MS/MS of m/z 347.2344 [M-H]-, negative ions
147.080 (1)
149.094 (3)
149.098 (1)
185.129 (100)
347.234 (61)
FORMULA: C20H32N2O3
SMILES: O1C(C)(C)CN(C(=O)NCC(CC(C)O)c2ccccc2)CC1(C)C
INSTRUMENT: Bruker timsTOF Pro 2
COLLISION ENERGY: 20 eV
CCS: 192.6
